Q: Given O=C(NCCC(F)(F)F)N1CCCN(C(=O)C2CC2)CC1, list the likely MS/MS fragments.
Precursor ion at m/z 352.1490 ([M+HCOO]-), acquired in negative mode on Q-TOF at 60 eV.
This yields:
Product m/z	norm. int.
70.066	0.24
84.045	1.00
110.063	0.05
